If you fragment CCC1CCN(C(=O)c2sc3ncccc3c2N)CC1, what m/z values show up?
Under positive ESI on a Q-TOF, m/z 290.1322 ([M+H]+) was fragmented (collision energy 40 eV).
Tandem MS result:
m/z	105.0455	114.1284	122.0069	134.0069	147.0020	149.0176	151.0336	177.0127	290.1330
INTENSITY	15	11	3	2	4	88	5	100	3
assignment	-	C7H16N+	-	C7H4NS+	C7H3N2S+	C7H5N2S+	C7H7N2S+	C8H5N2OS+	C15H20N3OS+
